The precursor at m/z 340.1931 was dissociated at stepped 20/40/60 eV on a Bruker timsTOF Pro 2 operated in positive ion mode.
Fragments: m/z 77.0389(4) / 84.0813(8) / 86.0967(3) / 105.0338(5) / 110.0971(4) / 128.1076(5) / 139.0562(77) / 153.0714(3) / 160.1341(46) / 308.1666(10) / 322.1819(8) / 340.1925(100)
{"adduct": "[M+H]+", "formula": "C18H26FNO4", "smiles": "c1cc(OC)c(F)cc1CCC(=O)N1CC(COC)OC(C)(C)C1", "name": "3-(3-fluoro-4-methoxyphenyl)-1-[6-(methoxymethyl)-2,2-dimethylmorpholin-4-yl]propan-1-one"}
